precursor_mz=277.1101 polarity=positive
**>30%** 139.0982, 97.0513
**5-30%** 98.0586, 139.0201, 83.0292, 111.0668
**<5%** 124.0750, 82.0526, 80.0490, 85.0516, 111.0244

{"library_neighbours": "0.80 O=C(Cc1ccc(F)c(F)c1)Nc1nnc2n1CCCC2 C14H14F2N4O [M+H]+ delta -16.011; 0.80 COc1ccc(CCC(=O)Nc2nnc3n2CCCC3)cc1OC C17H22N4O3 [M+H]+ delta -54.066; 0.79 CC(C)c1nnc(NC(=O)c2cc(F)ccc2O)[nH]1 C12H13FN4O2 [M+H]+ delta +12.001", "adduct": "[M+H]+", "neutral_mass": "276.1023", "candidate_formulas": "C13H13FN4O2 (+2.1 ppm), C10H14F2N4O3 (-2.1 ppm), C13H21FOS2 (+3.8 ppm), C10H17ClF4N2 (+4.3 ppm), C14H22Cl2O (-7.1 ppm); 26 CHNOPSFCl formulas within 10 ppm", "formula": "C13H13FN4O2", "fragments": "139.0982 C6H11N4+; 139.0201 C7H4FO2+; 111.0668 C4H7N4+; 97.0513 C3H5N4+; 83.0292 C5H4F+", "rdbe": "9", "name": "2-fluoro-6-hydroxy-N-{5H,6H,7H,8H-[1,2,4]triazolo[4,3-a]pyridin-3-yl}benzamide", "smiles": "O=C(Nc1nnc2n1CCCC2)c1c(O)cccc1F", "instrument": "Bruker timsTOF Pro 2", "collision_energy": "60 eV", "ccs": "157.7"}
